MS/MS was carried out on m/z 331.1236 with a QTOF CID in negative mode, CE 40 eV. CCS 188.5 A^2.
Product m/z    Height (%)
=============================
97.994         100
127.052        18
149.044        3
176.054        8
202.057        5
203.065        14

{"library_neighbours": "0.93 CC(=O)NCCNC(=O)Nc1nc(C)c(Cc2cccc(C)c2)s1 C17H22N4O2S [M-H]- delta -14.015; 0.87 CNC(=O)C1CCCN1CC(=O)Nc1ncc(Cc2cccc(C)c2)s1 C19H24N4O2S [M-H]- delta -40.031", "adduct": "[M-H]-", "formula": "C16H20N4O2S", "smiles": "Cc1cccc(Cc2cnc(NC(=O)CN(C)CC(N)=O)s2)c1"}
